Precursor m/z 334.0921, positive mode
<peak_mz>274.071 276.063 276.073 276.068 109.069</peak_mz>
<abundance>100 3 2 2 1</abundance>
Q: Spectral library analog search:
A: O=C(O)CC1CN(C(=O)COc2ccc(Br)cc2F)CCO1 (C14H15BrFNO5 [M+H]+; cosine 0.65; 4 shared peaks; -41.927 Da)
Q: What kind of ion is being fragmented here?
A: [M+H]+
Q: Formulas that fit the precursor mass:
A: C14H17F2NO4S (+0.6 ppm), C9H18ClF2N5O2S (+3.1 ppm), C12H17ClFN5OS (+6.6 ppm), C10H17F2NO9 (-6.9 ppm), C14H18ClF2N3S (-8.9 ppm); 72 CHNOPSFCl formulas within 10 ppm
Q: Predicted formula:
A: C14H17F2NO4S
Q: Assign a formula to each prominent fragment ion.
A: 274.071 C12H14F2NO2S+
Q: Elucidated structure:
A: Cc1cc(S(=O)(=O)N2CCCCC2CC(=O)O)c(F)cc1F
Q: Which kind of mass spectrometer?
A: Bruker timsTOF Pro 2
Q: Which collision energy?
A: 20 eV
Q: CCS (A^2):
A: 164.4
